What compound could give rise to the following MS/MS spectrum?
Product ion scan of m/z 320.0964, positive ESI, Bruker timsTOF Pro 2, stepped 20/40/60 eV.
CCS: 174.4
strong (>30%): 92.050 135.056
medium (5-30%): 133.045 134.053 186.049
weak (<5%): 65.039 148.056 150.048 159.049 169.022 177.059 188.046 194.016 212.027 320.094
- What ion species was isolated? [M+H]+
- Formula: C16H15ClFN3O
- Structure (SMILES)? c1ccnc(CNC(=O)N2CCc3c(Cl)cc(F)cc3C2)c1
